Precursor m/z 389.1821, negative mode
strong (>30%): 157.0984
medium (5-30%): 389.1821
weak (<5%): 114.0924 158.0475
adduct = [M+HCOO]-
formula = C18H24N4O3
fragments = 157.0984 C7H13N2O2-; 114.0924 C6H12NO-
smiles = CC(CNC(=O)NCC1CCC(O)C1)c1nc(-c2ccccc2)no1
instrument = Bruker timsTOF Pro 2
collision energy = stepped 20/40/60 eV
ccs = 202.5
